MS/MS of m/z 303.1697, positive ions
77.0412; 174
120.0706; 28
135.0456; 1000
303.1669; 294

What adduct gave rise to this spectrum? [M+H-CH3OH]+. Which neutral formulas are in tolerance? C18H26N2O4 (-1.9 ppm), C9H25F3N8S (+3.4 ppm), C19H22N6 (-5.9 ppm), C11H26ClF3N6 (+8.0 ppm), C18H26F4O (-10.0 ppm); 27 CHNOPSFCl formulas within 10 ppm. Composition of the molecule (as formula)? C18H26N2O4. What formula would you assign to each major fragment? 135.0456 C8H7O2+; 77.0412 C6H5+. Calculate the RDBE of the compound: 7. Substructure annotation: amide; methoxy; benzene ring. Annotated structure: COc1ccc(C(=O)N2CCCN(C(=O)C(C)(C)OC)CC2)cc1. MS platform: Bruker timsTOF Pro 2. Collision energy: 20/40/60 eV combined. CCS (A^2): 167.3.
